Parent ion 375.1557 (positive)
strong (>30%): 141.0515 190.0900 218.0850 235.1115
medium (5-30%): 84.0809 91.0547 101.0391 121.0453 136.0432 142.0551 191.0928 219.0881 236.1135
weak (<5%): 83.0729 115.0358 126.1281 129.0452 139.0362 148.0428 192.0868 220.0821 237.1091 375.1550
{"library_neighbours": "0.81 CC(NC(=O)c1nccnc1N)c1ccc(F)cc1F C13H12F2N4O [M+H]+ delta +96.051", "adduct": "[M+H]+", "neutral_mass": "374.1476", "candidate_formulas": "C12H22N8O4S (-0.1 ppm), C12H28ClN4O5P (-0.4 ppm), C12H28ClFN6S2 (-1.4 ppm), C17H24F2N2O3S (+2.3 ppm), C13H23N6O5P (+4.5 ppm); 104 CHNOPSFCl formulas within 10 ppm", "formula": "C17H24F2N2O3S", "diagnostic_ions": "91.0547 = benzyl/tropylium; 84.0809 = tetrahydropyridinium (piperidine type)", "smiles": "CCCS(=O)(=O)N1CCCC(C(=O)NC(C)c2ccc(F)c(F)c2)C1", "instrument": "Bruker timsTOF Pro 2", "collision_energy": "20/40/60 eV combined", "ccs": "184.5"}
